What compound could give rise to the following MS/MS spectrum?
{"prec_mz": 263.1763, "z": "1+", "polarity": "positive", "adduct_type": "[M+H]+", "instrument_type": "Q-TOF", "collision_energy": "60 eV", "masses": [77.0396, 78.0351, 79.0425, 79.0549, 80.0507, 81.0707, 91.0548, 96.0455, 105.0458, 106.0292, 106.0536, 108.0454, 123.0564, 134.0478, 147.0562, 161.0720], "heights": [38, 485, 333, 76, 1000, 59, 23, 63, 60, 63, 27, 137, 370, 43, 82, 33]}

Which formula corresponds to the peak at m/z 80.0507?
C5H6N+
Best-fit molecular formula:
C15H22N2O2
Name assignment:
N-(3-methoxy-2,2,4,4-tetramethylcyclobutyl)pyridine-3-carboxamide
Assigned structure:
COC1C(C)(C)C(NC(=O)c2cccnc2)C1(C)C
